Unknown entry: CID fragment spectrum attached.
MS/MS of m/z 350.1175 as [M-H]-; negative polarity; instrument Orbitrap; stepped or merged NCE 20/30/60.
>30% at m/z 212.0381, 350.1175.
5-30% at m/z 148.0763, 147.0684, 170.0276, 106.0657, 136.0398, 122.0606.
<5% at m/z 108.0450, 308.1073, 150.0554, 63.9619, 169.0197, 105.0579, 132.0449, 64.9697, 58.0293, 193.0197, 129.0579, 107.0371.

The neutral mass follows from [M-H]- as 350.1175 + 1.0073 = 351.1248 Da.
5 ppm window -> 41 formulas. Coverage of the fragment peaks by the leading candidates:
C11H22ClN7O2S +1.0 ppm, 100%
C16H21N3O4S -1.4 ppm, 100%
C10H22N7O3PS +1.5 ppm, 98%
Rather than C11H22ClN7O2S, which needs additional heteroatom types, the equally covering C16H21N3O4S is selected (-1.4 ppm, RDBE 8).
My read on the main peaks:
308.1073 C14H18N3O3S-, loss of ketene (C2H2O)
212.0381 C9H10NO3S-, loss of C7H10N2O
170.0276 C7H8NO2S-, loss of C9H12N2O2
148.0763 C9H10NO-, loss of C7H10N2O3S
147.0684 C9H9NO-, loss of C7H11N2O3S
122.0606 C7H8NO-, loss of C9H12N2O3S
108.0450 C6H6NO-, loss of C10H14N2O3S
106.0657 C7H8N-, loss of C9H12N2O4S
63.9619 O2S-, loss of C16H20N3O2
Substructure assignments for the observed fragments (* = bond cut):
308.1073 *Nc1cc(S(=O)(=O)N2CCN(C3CC3)C(=O)C2)ccc1C
212.0381 *S(=O)(=O)c1ccc(C)c(NC(C)=O)c1
170.0276 *Nc1cc(S(*)(=O)=O)ccc1C
148.0763 *c1ccc(C)c(NC(C)=O)c1
Pretty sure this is CC(=O)Nc1cc(S(=O)(=O)N2CCN(C3CC3)C(=O)C2)ccc1C - formula checks out as C16H21N3O4S.
